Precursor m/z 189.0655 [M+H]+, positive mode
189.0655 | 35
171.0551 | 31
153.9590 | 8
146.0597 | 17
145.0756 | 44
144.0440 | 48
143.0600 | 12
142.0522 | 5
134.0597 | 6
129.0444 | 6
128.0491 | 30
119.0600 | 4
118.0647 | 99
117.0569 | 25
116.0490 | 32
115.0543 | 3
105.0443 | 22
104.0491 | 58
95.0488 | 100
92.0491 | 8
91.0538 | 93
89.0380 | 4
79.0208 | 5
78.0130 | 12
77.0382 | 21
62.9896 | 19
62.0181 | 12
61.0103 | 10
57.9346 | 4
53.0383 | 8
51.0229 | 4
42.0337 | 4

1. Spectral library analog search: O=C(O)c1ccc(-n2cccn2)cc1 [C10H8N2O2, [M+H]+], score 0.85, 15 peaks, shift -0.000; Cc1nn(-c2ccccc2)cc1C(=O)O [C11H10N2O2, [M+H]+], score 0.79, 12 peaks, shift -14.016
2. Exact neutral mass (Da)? 188.0586
3. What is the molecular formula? C10H8N2O2
4. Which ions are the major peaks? 171.0551 C10H7N2O+; 145.0756 C9H9N2+; 128.0491 C9H6N+
5. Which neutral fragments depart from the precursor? H2O (water) to 171.0551, CO2 (carbon dioxide) to 145.0756
6. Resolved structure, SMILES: O=C(O)c1cnn(-c2ccccc2)c1
7. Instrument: Orbitrap ID-X
8. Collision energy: NCE 45
